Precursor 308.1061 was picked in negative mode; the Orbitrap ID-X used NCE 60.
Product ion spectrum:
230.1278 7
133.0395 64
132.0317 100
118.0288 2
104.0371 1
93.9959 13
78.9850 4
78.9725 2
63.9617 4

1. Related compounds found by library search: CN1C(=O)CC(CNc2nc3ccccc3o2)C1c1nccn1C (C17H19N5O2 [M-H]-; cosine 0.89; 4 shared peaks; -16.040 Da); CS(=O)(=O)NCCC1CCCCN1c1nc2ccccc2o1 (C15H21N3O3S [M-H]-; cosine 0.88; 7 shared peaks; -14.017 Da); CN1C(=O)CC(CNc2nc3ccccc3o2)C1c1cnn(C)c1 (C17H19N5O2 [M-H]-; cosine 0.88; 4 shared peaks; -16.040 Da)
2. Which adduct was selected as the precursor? [M-H]-
3. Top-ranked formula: C14H19N3O3S
4. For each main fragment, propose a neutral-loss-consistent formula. 133.0395 C7H5N2O-; 132.0317 C7H4N2O-; 93.9959 CH4NO2S-
5. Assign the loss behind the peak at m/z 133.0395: C7H13NO2S
6. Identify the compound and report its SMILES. CS(=O)(=O)N1CCC(CNc2nc3ccccc3o2)CC1
